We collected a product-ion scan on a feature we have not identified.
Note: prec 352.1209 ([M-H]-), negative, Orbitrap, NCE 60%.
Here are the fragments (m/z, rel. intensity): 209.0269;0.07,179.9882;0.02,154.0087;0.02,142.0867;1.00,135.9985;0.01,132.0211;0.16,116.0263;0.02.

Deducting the [M-H]- adduct from the precursor gives 352.1209 + 1.0073 = 353.1282 Da.
Formula: C17H23NO5S, -4.3 ppm, RDBE 7 (one of 35 candidates at 5 ppm).
Peak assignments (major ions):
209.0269 C10H9O3S-, loss of C7H13NO2
142.0867 C7H12NO2-, loss of C10H10O3S
Cleavage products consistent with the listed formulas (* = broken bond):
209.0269 *C(=O)Cc1ccc(S(=O)(=O)CC)cc1
142.0867 *NC1(C(=O)O)CCCCC1
The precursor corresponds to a C17H23NO5S species with structure CCS(=O)(=O)c1ccc(CC(=O)NC2(C(=O)O)CCCCC2)cc1.
